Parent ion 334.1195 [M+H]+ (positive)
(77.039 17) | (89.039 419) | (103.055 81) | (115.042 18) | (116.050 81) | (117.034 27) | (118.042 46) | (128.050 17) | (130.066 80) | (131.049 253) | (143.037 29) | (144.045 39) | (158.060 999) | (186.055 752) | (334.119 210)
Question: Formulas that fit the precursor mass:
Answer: C19H15N3O3 (+2.6 ppm), C18H20ClNO3 (-2.8 ppm), C11H25ClFN3OS2 (+3.2 ppm), C14H21FNO5P (-5.7 ppm); 71 CHNOPSFCl formulas within 10 ppm
Question: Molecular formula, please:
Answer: C19H15N3O3
Question: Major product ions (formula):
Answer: 158.060 C10H8NO+, 144.045 C9H6NO+, 130.066 C9H8N+, 116.050 C8H6N+, 89.039 C7H5+
Question: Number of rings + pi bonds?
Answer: 14
Question: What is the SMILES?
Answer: n1(C)c(-c2nc(-c3ccccc3OC)no2)cc2ccccc2c1=O
Question: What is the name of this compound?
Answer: 3-[3-(2-methoxyphenyl)-1,2,4-oxadiazol-5-yl]-2-methyl-1,2-dihydroisoquinolin-1-one
Question: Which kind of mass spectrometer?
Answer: Bruker timsTOF Pro 2
Question: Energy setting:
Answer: 20/40/60 eV combined
Question: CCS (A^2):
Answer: 182.3
